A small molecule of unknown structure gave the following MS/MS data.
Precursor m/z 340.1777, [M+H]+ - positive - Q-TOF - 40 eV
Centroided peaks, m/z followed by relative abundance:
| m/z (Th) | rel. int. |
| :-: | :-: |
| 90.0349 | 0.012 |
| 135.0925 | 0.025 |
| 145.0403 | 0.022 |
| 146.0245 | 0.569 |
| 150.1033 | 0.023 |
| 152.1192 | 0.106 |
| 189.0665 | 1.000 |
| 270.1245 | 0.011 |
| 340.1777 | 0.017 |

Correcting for [M+H]+, the parent compound comes out at 340.1777 - 1.0073 = 339.1704 Da.
Formula: C18H21N5O2, +2.6 ppm, RDBE 11 (one of 33 candidates at 10 ppm).
Taking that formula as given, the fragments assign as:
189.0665 C10H9N2O2+, loss of C8H13N3
152.1192 C8H14N3+, loss of C10H8N2O2
Substructures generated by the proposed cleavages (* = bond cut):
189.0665 *c1nc2ccccc2c(=O)n1CCO
152.1192 *N1CCC(c2ncc[nH]2)CC1
Structure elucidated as O=c1c2ccccc2nc(N2CCC(c3ncc[nH]3)CC2)n1CCO; its formula is C18H21N5O2.
